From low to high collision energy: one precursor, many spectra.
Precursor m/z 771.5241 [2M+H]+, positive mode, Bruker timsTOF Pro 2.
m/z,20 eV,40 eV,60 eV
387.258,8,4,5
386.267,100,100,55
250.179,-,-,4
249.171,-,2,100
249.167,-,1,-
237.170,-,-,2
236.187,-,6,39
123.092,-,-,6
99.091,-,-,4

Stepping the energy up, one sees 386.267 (C20H32N7O+) lose its lead to 249.171 (C13H21N4O+).
- Fragment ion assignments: 386.267 C20H32N7O+, 249.171 C13H21N4O+, 236.187 C12H22N5+
- Empirical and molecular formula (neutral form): C20H31N7O
- Report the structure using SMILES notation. Cc1nn(C)c(C)c1CC(=O)N1CCN(Cc2nnc3n2CCCCC3)CC1
